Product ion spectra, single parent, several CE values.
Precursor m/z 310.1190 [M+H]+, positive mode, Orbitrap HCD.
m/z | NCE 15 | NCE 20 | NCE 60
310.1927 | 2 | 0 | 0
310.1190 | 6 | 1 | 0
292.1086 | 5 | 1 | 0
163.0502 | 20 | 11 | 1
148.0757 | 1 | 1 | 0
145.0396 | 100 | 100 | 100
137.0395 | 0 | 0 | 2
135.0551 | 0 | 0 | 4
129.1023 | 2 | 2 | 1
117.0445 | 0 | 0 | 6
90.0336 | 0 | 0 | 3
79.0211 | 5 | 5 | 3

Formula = C17H15N3O3
Smiles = O=C(NCC(C(=O)O)c1ccccc1)c1cnn2ccccc12
